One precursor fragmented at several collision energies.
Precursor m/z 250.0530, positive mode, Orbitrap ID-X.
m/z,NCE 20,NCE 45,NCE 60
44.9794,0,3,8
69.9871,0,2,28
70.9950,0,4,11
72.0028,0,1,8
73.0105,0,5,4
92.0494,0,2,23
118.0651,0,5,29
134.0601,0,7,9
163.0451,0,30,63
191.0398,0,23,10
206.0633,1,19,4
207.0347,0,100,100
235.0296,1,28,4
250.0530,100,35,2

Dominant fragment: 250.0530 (C12H12NO3S+) at low energy, 207.0347 (C10H9NO2S+) at high energy.
Adduct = [M+H]+
Fragments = 235.0296 C11H9NO3S+; 207.0347 C10H9NO2S+; 206.0633 C11H12NOS+; 191.0398 C10H9NOS+; 163.0451 C9H9NS+
Formula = C12H11NO3S
Smiles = COc1cccc(-c2nc(C)c(C(=O)O)s2)c1
